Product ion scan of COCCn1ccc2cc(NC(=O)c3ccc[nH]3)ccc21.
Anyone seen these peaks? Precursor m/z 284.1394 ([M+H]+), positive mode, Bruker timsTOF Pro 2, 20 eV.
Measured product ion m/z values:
MZ = [68.0494,94.0294,159.0920,189.1025,191.1184,217.0981,252.1127,284.1396]
height = [0.193,0.037,0.111,0.213,1.000,0.073,0.021,0.483]
CCS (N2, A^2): 170.5
